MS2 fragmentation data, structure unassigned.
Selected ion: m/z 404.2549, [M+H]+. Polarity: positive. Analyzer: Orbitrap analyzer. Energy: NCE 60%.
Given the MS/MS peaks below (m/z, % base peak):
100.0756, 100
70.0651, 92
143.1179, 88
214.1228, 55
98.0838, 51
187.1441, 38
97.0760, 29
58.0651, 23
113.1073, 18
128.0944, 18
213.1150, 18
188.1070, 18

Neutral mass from [M+H]+: 404.2549 - 1.0073 = 403.2476 Da.
Entry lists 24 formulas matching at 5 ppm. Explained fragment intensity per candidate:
C22H33N3O4 +1.3 ppm, 100%
C12H31F2N9O4 +2.3 ppm, 88%
C20H30FN7O -4.9 ppm, 93%
No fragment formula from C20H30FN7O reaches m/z 187.1441, yet C22H33N3O4 explains it as C9H19N2O2+.
Formula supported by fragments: C22H33N3O4, +1.3 ppm, RDBE 8.
Fragment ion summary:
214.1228 C14H16NO+, loss of C8H18N2O3
187.1441 C9H19N2O2+, loss of C13H15NO2
143.1179 C7H15N2O+, loss of C15H19NO3
100.0756 C5H10NO+, loss of C17H24N2O3
98.0838 C5H10N2+, loss of C17H24NO4
97.0760 C5H9N2+, loss of C17H25NO4
70.0651 C4H8N+, loss of C18H26N2O4
Which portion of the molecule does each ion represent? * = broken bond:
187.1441 *CC(O)CN1CCN(CCO)CC1
143.1179 *CN1CCN(CCO)CC1
Solution: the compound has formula C22H33N3O4 and SMILES CCn1c(C)c(C(C)=O)c2cc(OCC(O)CN3CCN(CCO)CC3)ccc21.
